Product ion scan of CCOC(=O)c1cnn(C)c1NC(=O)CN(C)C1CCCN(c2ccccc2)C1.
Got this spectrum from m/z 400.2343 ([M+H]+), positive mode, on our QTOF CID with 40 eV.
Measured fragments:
High (30-100%): m/z 160.113
Mid (5-30%): m/z 132.081 158.097
Low (0-5%): m/z 104.050
Ion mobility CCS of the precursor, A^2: 195.4
